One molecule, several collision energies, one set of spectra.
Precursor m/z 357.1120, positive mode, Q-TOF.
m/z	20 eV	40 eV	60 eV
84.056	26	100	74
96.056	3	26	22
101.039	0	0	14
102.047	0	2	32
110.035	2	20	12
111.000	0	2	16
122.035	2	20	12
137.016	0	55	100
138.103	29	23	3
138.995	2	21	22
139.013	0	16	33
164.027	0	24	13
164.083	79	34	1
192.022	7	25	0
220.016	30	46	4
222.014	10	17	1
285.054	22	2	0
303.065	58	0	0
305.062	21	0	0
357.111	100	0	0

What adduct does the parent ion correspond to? [M+H]+
Assigned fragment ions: 303.065 C14H12ClN4O2+, 285.054 C14H10ClN4O+, 220.016 C11H7ClNO2+, 192.022 C10H7ClNO+, 164.083 C8H10N3O+, 164.027 C9H7ClN+, 138.103 C7H12N3+, 122.035 C5H4N3O+
Empirical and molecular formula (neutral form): C18H17ClN4O2
Can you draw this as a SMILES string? O=C(Cc1coc(-c2ccc(Cl)cc2)n1)Nc1ccnn1CC1CC1
